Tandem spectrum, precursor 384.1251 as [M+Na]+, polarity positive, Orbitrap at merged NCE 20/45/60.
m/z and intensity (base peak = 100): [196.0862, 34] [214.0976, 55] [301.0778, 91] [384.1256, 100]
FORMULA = C19H23NO4S
SMILES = CCOC(=O)c1c(N2C(=O)C3CC(C)=C(C)CC3C2=O)sc(C)c1C
